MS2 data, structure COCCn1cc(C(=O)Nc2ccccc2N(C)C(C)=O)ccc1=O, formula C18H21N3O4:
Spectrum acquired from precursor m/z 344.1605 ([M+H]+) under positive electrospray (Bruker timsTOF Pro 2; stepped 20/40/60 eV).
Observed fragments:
118.0399 = 0.15
119.0484 = 0.20
121.0761 = 0.46
122.0242 = 0.44
180.0663 = 1.00
284.1402 = 0.11
